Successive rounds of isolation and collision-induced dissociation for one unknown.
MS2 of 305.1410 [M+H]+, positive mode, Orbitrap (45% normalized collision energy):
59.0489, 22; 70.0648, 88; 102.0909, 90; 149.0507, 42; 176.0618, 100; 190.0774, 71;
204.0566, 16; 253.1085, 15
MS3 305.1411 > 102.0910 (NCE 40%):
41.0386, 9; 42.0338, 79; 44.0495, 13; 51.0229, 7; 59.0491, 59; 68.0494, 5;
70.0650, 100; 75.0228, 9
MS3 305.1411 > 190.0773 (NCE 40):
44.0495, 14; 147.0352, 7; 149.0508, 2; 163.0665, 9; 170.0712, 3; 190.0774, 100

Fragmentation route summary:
C15H18FN4O2+ -(C10H6FN3O)-> C5H12NO+
C15H18FN4O2+ -(C5H9NO2)-> C10H9FN3+
{"formula": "C15H17FN4O2", "smiles": "c1nc(N2CCN(CCOC)C(=O)C2)c2c(F)cccc2n1"}
